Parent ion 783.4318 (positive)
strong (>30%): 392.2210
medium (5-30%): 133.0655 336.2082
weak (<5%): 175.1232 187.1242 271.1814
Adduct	[2M+H]+
Formula	C21H25N7O
Fragments	392.2210 C21H26N7O+; 133.0655 C9H9O+
Groups	amide; benzene ring; pyrrolidine
Smiles	Cc1ccc(C(=O)NCC23CCCC2CN(c2ccc4nnnn4n2)C3)c(C)c1
Instrument	Bruker timsTOF Pro 2
Collision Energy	stepped 20/40/60 eV
Ccs	273.8
